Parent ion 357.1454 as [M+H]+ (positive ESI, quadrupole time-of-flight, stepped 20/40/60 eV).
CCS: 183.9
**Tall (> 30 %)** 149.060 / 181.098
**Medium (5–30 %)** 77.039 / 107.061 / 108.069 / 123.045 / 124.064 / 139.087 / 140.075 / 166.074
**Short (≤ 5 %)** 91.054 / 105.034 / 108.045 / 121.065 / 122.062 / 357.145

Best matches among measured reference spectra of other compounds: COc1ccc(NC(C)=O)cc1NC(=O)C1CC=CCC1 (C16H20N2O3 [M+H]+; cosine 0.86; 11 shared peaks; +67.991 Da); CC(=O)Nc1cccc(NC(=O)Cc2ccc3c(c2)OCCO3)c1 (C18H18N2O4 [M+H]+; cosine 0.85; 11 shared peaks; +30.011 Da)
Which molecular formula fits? C19H20N2O5
Fragment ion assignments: 181.098 C9H13N2O2+, 149.060 C9H9O2+, 139.087 C7H11N2O+
What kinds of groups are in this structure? amide; methoxy; benzene ring
SMILES: COc1ccc(NC(C)=O)cc1NC(=O)Cc1ccc2c(c1)OCCO2
